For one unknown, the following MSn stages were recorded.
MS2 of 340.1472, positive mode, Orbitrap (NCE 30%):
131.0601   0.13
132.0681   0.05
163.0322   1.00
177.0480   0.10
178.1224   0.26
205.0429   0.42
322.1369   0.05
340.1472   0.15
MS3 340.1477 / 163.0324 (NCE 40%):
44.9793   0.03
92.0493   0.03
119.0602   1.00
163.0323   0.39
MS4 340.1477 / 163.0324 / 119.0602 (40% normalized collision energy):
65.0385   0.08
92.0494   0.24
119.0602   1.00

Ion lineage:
C19H22N3OS+, minus C11H15NO gives C8H7N2S+, minus CS gives C7H7N2+
Question: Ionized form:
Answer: [M+H]+
Question: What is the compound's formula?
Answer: C19H21N3OS
Question: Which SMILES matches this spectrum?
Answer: Cc1cc(C)c(NC(=O)CSCc2nc3ccccc3[nH]2)c(C)c1
Question: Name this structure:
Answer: 2-[(1H-benzimidazol-2-ylmethyl)sulfanyl]-N-mesitylacetamide
